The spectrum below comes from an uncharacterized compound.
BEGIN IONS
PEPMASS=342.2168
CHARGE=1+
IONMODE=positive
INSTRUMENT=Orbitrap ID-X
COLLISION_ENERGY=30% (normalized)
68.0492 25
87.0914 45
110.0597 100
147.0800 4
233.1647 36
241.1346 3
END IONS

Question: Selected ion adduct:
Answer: [M+H]+
Question: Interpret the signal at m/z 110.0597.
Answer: C6H8NO+
Question: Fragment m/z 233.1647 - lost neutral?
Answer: C6H7NO
Question: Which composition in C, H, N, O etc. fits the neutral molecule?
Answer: C20H27N3O2
Question: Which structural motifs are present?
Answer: amide, tertiary amine, benzene ring, piperazine
Question: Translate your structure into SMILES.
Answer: Cc1noc(C)c1CN1CCN(C(=O)CCCc2ccccc2)CC1
